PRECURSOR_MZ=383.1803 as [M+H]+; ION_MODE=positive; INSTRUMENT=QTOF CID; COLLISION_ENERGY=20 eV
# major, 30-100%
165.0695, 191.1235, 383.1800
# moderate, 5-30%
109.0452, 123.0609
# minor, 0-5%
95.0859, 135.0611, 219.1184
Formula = C19H27FN2O3S
Diagnostic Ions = 109.0452 = fluorobenzyl
Groups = amide, sulfonamide, benzene ring, pyrrolidine, aryl fluoride
Smiles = c1(F)cccc(CC2(C(=O)N3CCC(NS(C)(=O)=O)C3)CCCCC2)c1
Name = N-(1-{1-[(3-fluorophenyl)methyl]cyclohexanecarbonyl}pyrrolidin-3-yl)methanesulfonamide
